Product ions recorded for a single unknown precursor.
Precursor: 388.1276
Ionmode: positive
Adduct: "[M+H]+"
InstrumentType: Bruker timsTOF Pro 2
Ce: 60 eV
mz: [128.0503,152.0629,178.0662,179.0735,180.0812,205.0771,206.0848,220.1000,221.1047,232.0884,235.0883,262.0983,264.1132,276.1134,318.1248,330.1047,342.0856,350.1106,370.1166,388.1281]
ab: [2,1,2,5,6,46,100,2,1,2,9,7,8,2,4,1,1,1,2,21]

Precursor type [M+H]+; M(neutral) = 388.1276 - 1.0073 = 387.1203 Da.
Mass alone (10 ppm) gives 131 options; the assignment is C20H16F3N3O2, error +2.2 ppm, RDBE 13.
Product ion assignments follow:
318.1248 C19H16N3O2+, loss of CHF3
264.1132 C16H14N3O+, loss of C4H3F3O
Observed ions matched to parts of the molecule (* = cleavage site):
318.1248 *C1(O)CCN(C(=O)c2cc(-c3ccncc3)nc3ccccc23)C1
Annotation: O=C(c1cc(-c2ccncc2)nc2ccccc12)N1CCC(O)(C(F)(F)F)C1, C20H16F3N3O2
